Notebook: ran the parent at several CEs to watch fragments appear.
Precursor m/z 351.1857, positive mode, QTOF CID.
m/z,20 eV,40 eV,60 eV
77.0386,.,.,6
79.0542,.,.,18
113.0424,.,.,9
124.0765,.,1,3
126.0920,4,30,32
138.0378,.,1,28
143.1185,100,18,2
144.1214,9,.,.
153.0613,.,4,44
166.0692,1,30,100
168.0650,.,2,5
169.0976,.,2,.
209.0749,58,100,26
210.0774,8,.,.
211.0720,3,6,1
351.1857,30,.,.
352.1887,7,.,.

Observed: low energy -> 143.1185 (C7H15N2O+) base peak; high energy -> 166.0692 (C9H12NS+) base peak.
How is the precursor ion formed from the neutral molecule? [M+H]+
Formula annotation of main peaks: 209.0749 C10H13N2OS+; 166.0692 C9H12NS+; 153.0613 C8H11NS+; 143.1185 C7H15N2O+; 138.0378 C7H8NS+; 126.0920 C7H12NO+; 79.0542 C6H7+
Candidate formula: C17H26N4O2S
Structure, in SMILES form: NC(=O)CC1CCCN(C(=O)NCCc2nc3c(s2)CCCC3)C1
